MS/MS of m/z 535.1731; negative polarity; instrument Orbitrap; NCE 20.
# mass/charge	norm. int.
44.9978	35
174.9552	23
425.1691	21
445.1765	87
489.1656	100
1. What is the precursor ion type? [M+HCOO]-
2. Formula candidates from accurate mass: C25H34ClF3S2 (+1.3 ppm), C25H31O8P (-1.5 ppm), C23H22F4N6O2 (+1.8 ppm), C17H32F2N4O6S2 (+3.6 ppm), C22H32FO9P (-3.9 ppm); 176 CHNOPSFCl formulas within 5 ppm
3. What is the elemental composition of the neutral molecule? C23H22F4N6O2
4. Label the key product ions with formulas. 489.1656 C23H21F4N6O2-; 445.1765 C22H21F4N6-; 44.9978 CHO2-
5. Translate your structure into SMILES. Cc1cc(C(C)Nc2nccc(N3C(=O)OCC3C(C)F)n2)ncc1-c1ccnc(C(F)(F)F)c1
